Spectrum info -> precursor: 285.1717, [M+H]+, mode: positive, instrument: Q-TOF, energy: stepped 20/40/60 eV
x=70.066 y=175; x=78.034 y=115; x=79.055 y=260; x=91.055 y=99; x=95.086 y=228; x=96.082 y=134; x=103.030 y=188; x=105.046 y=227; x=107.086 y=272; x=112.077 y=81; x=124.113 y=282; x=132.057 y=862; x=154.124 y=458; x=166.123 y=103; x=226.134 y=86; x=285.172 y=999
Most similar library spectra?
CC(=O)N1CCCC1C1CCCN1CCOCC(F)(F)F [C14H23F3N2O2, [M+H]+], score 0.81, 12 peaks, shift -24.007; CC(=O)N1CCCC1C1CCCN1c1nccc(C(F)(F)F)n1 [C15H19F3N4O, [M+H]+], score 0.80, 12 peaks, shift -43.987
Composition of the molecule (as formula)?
C16H20N4O
Which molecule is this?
2-{1'-acetyl-[2,2'-bipyrrolidin]-1-yl}pyridine-3-carbonitrile
Which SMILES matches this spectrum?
CC(=O)N1CCCC1C1CCCN1c1ncccc1C#N
